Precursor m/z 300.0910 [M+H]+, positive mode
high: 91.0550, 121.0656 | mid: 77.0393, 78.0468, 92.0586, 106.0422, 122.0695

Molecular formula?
C13H17NO5S
2D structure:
C1C(NC(=O)Cc2cccc(OC)c2)C(O)CS1(=O)=O
Instrument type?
Bruker timsTOF Pro 2
Energy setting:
60 eV
CCS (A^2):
169.7
